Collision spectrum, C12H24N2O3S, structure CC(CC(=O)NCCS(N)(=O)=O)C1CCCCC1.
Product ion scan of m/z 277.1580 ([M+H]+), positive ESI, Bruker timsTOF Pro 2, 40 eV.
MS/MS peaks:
77.039:24% C6H5+
79.055:34% C6H7+
81.071:24% C6H9+
83.086:13% C6H11+
91.055:20% C7H7+
93.071:73% C7H9+
107.086:50% C8H11+
108.012:20% C2H6NO2S+
109.102:100% C8H13+
125.038:11% C2H9N2O2S+
135.117:99% C10H15+
196.170:7% C12H22NO+
